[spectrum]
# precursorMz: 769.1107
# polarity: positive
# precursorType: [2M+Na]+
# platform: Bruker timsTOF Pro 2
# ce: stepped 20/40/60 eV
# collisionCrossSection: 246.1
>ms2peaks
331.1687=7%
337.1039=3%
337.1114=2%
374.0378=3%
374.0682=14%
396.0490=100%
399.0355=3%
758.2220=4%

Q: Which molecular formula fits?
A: C16H14F3NO4S
